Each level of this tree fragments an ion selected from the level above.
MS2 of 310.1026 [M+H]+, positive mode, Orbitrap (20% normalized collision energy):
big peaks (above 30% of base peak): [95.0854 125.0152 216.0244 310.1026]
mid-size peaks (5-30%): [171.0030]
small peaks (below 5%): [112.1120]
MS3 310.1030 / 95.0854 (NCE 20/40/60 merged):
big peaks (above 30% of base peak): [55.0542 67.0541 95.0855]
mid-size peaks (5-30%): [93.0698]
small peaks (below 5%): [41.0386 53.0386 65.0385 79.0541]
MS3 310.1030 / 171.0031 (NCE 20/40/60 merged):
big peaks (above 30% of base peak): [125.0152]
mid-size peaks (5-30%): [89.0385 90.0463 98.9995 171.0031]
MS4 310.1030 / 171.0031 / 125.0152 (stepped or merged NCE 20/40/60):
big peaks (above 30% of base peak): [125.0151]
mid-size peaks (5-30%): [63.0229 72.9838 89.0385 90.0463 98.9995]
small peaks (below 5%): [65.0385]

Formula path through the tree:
C16H21ClNOS+, minus C9H10ClNOS gives C7H11+
C16H21ClNOS+, minus C8H13NO gives C8H8ClS+, minus CH2S gives C7H6Cl+
{"formula": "C16H20ClNOS", "smiles": "O=C(CSCc1ccccc1Cl)NC1CC2CCC1C2"}
